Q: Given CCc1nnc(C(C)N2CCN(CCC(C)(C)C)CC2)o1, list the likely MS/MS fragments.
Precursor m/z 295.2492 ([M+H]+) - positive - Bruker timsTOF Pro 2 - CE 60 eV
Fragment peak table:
big peaks (above 30% of base peak): 84.0809	97.0762 | mid-size peaks (5-30%): 140.1439	112.0994	111.0920	126.1154	141.1410	70.0656 | small peaks (below 5%): 182.1781	128.1440	98.0966	125.1074	83.0606	68.0490	197.2025	85.1014
